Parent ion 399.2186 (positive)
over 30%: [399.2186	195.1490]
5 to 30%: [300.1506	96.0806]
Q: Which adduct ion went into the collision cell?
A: [M+H]+
Q: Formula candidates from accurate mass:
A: C15H35N4O4PS (-0.9 ppm), C22H27FN4O2 (-1.2 ppm), C16H35ClN4O3S (-1.3 ppm), C25H26N4O (+1.7 ppm), C15H27FN10S (-2.9 ppm); 34 CHNOPSFCl formulas within 5 ppm
Q: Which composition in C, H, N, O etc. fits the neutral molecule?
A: C22H27FN4O2
Q: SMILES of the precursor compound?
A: CN(C(=O)c1cc2cccnc2cc1F)C1CCN(CC(=O)N2CCCC2)CC1
Q: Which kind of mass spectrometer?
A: Orbitrap ID-X
Q: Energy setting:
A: NCE 20%
